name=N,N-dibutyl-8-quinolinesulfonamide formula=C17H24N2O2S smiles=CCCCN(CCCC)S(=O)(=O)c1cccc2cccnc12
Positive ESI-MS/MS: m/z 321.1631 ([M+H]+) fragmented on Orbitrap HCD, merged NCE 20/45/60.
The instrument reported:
44.0493:13 57.0696:3 72.0804:3 86.0960:21 121.0644:7 128.0491:46 128.1430:14 130.0648:2 146.0596:22 159.0914:6 160.0212:6 192.0111:19 194.0268:3 210.0218:9 265.1004:15 321.1632:100
